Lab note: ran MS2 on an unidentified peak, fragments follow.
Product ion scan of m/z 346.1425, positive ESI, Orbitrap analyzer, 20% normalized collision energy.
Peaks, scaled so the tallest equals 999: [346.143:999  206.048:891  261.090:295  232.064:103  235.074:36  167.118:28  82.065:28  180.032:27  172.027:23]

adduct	[M+H]+
neutral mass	345.1356
precursor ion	C17H21ClN5O+
fragments	261.090 C13H14ClN4+; 235.074 C11H12ClN4+; 232.064 C12H11ClN3+; 206.048 C10H9ClN3+
formula	C17H20ClN5O
rdbe	10
groups	amide, tertiary amine, pyridine, piperazine, aryl chloride
name	2-[4-(6-chloro-1,8-naphthyridin-2-yl)piperazin-1-yl]-N-cyclopropylacetamide
smiles	O=C(CN1CCN(c2ccc3cc(Cl)cnc3n2)CC1)NC1CC1
